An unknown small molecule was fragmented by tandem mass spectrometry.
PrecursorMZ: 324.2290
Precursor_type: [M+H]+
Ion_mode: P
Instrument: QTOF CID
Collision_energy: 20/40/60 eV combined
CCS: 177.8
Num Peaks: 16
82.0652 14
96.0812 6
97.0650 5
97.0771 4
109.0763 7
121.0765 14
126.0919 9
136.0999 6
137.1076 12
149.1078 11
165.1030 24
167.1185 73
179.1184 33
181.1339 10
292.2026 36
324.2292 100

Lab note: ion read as [M+H]+, so M = 324.2290 - 1.0073 = 323.2217 Da.
Tolerance 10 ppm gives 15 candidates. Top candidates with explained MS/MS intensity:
C17H29N3O3 +2.6 ppm, 98%
C15H26FN7 -5.1 ppm, 26%
C11H30N7O2P +5.8 ppm, 26%
C10H26FN9O2 +7.3 ppm, 15%
C12H27F2N7O -8.6 ppm, 15%
Alternative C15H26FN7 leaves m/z 292.2026 unexplained; C17H29N3O3 annotates it as C16H26N3O2+.
Fragment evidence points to C17H29N3O3; deviation +2.6 ppm, 5 rings plus double bonds.
Assign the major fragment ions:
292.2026 C16H26N3O2+, loss of methanol (CH4O)
179.1184 C10H15N2O+, loss of C7H15NO2
167.1185 C9H15N2O+, loss of C8H15NO2
165.1030 C9H13N2O+, loss of C8H17NO2
137.1076 C8H13N2+, loss of C9H17NO3
121.0765 C7H9N2+, loss of C10H21NO3
82.0652 C5H8N+, loss of C12H22N2O3
The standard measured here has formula C17H29N3O3 and structure CCn1ccnc1C1OCCC1CNCC1(OC)CCOCC1.
A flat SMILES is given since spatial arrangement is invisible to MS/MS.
